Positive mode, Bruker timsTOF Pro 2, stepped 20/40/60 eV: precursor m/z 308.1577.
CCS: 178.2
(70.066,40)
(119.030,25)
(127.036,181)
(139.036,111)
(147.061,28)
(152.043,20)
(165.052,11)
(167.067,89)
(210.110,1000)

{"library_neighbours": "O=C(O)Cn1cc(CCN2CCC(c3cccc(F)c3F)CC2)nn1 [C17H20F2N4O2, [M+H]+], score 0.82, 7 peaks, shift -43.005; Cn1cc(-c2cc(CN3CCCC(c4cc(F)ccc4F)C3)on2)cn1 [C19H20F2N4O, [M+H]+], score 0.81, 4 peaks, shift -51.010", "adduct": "[M+H]+", "formula": "C16H19F2N3O", "fragments": "210.110 C12H14F2N+, 139.036 C8H5F2+, 127.036 C7H5F2+", "smiles": "CCc1noc(CN2CCC(c3ccc(F)c(F)c3)CC2)n1"}
